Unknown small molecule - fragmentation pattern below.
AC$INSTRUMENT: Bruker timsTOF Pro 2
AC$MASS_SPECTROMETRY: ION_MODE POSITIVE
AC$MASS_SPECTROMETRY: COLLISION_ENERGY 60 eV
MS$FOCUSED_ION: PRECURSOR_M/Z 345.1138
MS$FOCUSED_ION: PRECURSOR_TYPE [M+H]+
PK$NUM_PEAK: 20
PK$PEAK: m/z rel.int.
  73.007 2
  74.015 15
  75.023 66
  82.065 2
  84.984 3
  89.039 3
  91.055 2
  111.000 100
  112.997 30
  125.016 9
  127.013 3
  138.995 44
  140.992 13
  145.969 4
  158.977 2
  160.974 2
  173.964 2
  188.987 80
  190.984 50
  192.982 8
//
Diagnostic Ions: 125.016 = chlorobenzyl
Formula: C16H22Cl2N2O2
Rdbe: 6
Groups: amide, methoxy, tertiary amine, benzene ring, piperidine, aryl chloride
Name: 2-{1-[(2,5-dichloro-4-methoxyphenyl)methyl]piperidin-4-yl}-N-methylacetamide
Smiles: CNC(=O)CC1CCN(Cc2cc(Cl)c(OC)cc2Cl)CC1
